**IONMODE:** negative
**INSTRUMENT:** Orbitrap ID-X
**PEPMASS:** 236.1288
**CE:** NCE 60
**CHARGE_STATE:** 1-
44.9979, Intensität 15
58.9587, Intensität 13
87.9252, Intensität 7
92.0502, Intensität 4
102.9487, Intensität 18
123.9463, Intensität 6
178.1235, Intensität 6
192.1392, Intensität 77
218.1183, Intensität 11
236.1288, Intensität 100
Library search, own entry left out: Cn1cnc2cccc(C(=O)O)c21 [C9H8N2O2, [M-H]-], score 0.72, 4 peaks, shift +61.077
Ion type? [M-H]-
Monoisotopic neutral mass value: 237.1365
What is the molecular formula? C13H19NO3
Fragmentation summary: 218.1183 C13H16NO2-, 192.1392 C12H18NO-, 178.1235 C11H16NO-, 44.9979 CHO2-
Inferred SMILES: O=C(O)CNC(=O)C12CC3CC(CC(C3)C1)C2
